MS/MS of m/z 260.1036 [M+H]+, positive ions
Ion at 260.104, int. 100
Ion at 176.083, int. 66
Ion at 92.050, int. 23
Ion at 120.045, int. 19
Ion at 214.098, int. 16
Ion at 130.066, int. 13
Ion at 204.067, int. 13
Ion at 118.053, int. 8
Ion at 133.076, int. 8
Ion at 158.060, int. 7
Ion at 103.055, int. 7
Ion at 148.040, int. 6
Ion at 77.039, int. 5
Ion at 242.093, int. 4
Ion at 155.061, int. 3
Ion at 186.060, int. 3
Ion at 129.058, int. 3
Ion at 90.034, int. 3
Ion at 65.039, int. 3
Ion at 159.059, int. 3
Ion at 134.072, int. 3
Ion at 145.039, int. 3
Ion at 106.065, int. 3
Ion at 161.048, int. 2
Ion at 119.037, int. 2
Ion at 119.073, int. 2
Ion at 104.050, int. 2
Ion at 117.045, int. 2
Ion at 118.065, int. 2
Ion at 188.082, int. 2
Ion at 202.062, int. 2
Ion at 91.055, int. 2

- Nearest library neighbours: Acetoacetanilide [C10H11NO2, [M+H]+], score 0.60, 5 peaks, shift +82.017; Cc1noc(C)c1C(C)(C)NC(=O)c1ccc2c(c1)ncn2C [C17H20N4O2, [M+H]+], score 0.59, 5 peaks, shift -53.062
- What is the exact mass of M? 259.0957
- Neutral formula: C13H13N3O3
- For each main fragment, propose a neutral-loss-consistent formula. 176.083 C9H10N3O+; 120.045 C7H6NO+; 92.050 C6H6N+
- Key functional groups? amide, alcohol, benzene ring
- Name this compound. 1-hydroxy-N-[3-(5-methyl-1,3,4-oxadiazol-2-yl)phenyl]cyclopropane-1-carboxamide
- Deduced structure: Cc1nnc(-c2cccc(NC(=O)C3(O)CC3)c2)o1
- Instrument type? Bruker timsTOF Pro 2
- Which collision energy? stepped 20/40/60 eV
- CCS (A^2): 162.3
